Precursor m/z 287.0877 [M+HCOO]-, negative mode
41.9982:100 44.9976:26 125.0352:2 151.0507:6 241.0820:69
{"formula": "C10H14N2O5", "diagnostic_ions": "41.9982 = cyanate", "class": "Pyrimidine 2-deoxyribonucleosides", "smiles": "Cc1cn(C2CC(O)C(CO)O2)c(=O)[nH]c1=O", "name": "Telbivudine", "reported_from": "Streptomyces piomogenus, Homo sapiens, among others", "instrument": "Orbitrap ID-X, MSn scans merged into one pseudo-MS2", "collision_energy": "stepped or merged NCE 15/20/40/60"}
